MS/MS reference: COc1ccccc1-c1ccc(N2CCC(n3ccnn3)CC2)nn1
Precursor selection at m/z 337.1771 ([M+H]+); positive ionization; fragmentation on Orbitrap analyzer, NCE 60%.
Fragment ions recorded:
strong (>30%): 198.066 [C11H8N3O+] 199.074 214.097 [C12H12N3O+]
medium (5-30%): 68.049 [C4H6N+] 82.065 [C5H8N+] 131.049 135.091 146.060 158.060 171.055 [C10H7N2O+] 185.071 [C11H9N2O+] 187.087 [C11H11N2O+] 224.082 [C13H10N3O+] 226.098 [C13H12N3O+] 252.113 [C15H14N3O+] 268.144 [C16H18N3O+]
